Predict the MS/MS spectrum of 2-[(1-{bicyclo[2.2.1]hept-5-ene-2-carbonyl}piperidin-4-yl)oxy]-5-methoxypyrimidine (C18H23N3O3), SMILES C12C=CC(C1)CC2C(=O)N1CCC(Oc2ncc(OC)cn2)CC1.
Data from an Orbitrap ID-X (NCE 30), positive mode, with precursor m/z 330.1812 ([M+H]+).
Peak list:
| m/e | RelativeIntensity |
| ----- | ----- |
| 56.049 | 4 |
| 84.081 | 100 |
| 93.070 | 7 |
| 121.065 | 10 |
| 127.050 | 34 |
| 136.076 | 3 |
| 138.091 | 80 |
| 204.138 | 16 |
| 264.134 | 6 |
| 330.181 | 4 |
